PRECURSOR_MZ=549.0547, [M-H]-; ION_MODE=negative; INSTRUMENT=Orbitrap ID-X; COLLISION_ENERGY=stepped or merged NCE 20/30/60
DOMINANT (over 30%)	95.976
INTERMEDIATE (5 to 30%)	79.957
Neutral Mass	550.0634
Precursor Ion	C21H22BrN6O5S-
Fragments	95.976 H2NO3S-, 79.957 O3S-
Diagnostic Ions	79.957 = SO3 radical anion
Formula	C21H23BrN6O5S
Rdbe	13
Groups	ketone; alcohol; sulfonamide; benzene ring; pyrazole; pyrimidine; aryl bromide
Smiles	NS(=O)(=O)OCC1CC(Nc2ncncc2C(=O)c2ccn(Cc3cccc(Br)c3)n2)CC1O
